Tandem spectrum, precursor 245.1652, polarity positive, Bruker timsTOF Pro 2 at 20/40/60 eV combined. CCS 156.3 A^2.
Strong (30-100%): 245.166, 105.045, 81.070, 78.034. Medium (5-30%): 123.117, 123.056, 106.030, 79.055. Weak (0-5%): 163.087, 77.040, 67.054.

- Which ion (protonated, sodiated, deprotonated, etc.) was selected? [M+H-H2O]+
- Suggest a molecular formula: C15H22N2O2
- Enter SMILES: CC(CO)(NC(=O)c1ccccn1)C1CCCCC1
